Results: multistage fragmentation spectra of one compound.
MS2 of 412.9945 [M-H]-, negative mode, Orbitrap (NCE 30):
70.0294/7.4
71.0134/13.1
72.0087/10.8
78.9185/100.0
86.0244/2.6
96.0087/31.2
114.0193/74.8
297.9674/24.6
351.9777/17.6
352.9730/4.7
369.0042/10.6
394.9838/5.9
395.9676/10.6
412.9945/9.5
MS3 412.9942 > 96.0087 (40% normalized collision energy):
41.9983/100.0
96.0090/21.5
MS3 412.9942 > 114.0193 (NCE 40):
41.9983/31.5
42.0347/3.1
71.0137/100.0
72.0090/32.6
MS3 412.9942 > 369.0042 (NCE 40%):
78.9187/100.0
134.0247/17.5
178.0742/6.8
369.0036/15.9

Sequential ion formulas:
C16H12BrF2N2O4- -(C12H10BrF2NO2)-> C4H2NO2-
C16H12BrF2N2O4- -(C12H8BrF2NO)-> C4H4NO3-
C16H12BrF2N2O4- -(CO2)-> C15H12BrF2N2O2-
- Formula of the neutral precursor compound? C16H13BrF2N2O4
- Best-matching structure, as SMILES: c1(F)cc(Br)c(Oc2ccc(NC(=O)CC(N)C(=O)O)cc2)cc1F
